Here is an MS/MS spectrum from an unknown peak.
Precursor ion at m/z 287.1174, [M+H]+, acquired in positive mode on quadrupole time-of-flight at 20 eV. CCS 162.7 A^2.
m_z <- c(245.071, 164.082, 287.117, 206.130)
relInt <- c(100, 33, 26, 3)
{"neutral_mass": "286.1100", "precursor_ion": "C11H19N4O3S+", "fragments": "245.071 C8H13N4O3S+, 164.082 C8H10N3O+", "neutral_losses": "C3H6 (propene) to 245.071", "formula": "C11H18N4O3S", "rdbe": "5", "groups": "sulfonamide; pyrrolidine", "smiles": "CC(C)Oc1nccnc1N1CCC(S(N)(=O)=O)C1"}
